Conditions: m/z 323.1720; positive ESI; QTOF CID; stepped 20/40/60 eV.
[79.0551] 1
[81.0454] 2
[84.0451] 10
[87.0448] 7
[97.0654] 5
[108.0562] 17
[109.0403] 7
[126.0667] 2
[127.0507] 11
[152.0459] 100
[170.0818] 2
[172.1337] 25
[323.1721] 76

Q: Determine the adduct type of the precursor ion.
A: [M+H]+
Q: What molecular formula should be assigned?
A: C15H22N4O4
Q: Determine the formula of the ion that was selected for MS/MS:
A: C15H23N4O4+
Q: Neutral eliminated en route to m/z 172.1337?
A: C6H5N3O2
Q: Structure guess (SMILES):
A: COc1nccc(NC(=O)N2CC(C)OC3(CCOCC3)C2)n1
